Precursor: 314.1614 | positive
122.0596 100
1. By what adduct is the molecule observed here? [M+H]+
2. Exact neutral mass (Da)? 313.1539
3. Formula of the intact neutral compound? C16H19N5O2
4. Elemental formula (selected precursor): C16H20N5O2+
5. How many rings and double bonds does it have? 10
6. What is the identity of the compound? N-{1-[(6-METHOXYPYRIDIN-3-YL)METHYL]PYRROLIDIN-3-YL}PYRAZINE-2-CARBOXAMIDE
7. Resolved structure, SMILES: COc1ccc(CN2CCC(NC(=O)c3cnccn3)C2)cn1
8. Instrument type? Orbitrap ID-X
9. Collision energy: 30% (normalized)
